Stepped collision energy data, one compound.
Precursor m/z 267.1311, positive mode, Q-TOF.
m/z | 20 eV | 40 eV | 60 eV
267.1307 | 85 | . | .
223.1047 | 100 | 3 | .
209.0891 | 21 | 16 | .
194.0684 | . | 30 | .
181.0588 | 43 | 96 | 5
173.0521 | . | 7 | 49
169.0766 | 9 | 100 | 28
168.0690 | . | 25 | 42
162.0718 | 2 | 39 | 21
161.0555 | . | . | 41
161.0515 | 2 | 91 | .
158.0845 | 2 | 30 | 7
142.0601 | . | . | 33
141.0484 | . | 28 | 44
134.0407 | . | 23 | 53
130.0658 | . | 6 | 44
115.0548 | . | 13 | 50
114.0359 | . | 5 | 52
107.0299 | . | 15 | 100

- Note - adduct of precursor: [M+H]+
- Major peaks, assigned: 223.1047 C12H13F2N2+; 209.0891 C11H11F2N2+; 181.0588 C9H7F2N2+; 169.0766 C11H9N2+; 162.0718 C10H9FN+; 161.0515 C9H6FN2+
- From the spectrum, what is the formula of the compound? C14H16F2N2O
- Structure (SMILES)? CC1CN(c2cccc(C(F)F)c2C#N)CCCO1
- Common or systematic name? 2-(difluoromethyl)-6-(2-methyl-1,4-oxazepan-4-yl)benzonitrile
